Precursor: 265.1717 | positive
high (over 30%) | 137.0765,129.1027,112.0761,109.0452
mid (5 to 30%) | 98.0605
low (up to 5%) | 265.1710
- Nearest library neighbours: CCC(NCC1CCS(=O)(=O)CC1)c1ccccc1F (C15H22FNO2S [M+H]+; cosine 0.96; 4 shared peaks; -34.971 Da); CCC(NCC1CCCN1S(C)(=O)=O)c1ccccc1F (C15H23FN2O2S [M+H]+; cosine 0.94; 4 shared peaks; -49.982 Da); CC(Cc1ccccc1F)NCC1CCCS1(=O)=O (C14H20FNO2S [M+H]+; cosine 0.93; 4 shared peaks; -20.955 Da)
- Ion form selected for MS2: [M+H]+
- Neutral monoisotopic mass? 264.1638
- Formulas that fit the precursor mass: C15H21FN2O (+2.4 ppm), C14H26ClFO (-4.5 ppm), C8H18F2N8 (+8.2 ppm); 9 CHNOPSFCl formulas within 10 ppm
- Deduce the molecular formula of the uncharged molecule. C15H21FN2O
- Calculated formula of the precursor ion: C15H22FN2O+
- Exercise: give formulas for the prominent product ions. 137.0765 C9H10F+, 129.1027 C6H13N2O+, 112.0761 C6H10NO+, 109.0452 C7H6F+, 98.0605 C5H8NO+
- Indicative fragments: 109.0452 = fluorobenzyl
- What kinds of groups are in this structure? lactam; secondary amine; benzene ring; aryl fluoride
- Give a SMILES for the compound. CCC(NC1CCC(=O)N(C)C1)c1ccccc1F
- Which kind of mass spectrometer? Bruker timsTOF Pro 2
- Collision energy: 20 eV
- CCS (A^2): 161.9
